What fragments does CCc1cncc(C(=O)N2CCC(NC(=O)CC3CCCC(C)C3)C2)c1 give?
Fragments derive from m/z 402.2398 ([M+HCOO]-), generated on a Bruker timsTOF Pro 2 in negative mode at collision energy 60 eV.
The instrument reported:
106.0668/1.00 (C7H8N-)
154.1242/0.95 (C9H16NO-)
190.0982/0.67 (C10H12N3O-)
194.1543/0.51 (C12H20NO-)
137.0960/0.38 (C9H13O-)
328.2076/0.14 (C19H26N3O2-)
206.1540/0.10
356.2380/0.10 (C21H30N3O2-)
161.0727/0.08 (C9H9N2O-)
147.0921/0.06 (C9H11N2-)
83.0236/0.06
162.0628/0.05
192.1365/0.05
191.1057/0.05
84.0459/0.05 (C4H6NO-)
